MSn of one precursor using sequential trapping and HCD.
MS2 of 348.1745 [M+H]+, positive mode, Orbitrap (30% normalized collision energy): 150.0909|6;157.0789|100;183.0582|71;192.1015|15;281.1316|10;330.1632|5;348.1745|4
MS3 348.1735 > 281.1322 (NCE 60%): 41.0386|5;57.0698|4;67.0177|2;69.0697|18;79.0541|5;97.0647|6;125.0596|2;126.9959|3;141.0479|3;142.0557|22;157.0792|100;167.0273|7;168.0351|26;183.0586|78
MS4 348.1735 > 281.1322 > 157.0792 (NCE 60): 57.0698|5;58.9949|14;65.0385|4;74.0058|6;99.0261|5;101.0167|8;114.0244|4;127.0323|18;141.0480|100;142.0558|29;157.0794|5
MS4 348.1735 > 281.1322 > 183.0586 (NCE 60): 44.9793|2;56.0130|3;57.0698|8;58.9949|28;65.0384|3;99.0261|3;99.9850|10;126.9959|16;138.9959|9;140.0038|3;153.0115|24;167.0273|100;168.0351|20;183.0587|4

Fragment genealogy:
C18H26N3O2S+ -(C4H5N)-> C14H21N2O2S+ -(C7H8O2)-> C7H13N2S+
C18H26N3O2S+ -(C4H5N)-> C14H21N2O2S+ -(C6H10O)-> C8H11N2OS+
Formula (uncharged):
C18H25N3O2S
Identify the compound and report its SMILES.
CC(C)(C)c1csc(NC(=O)CC2(n3cccc3)CCOCC2)n1
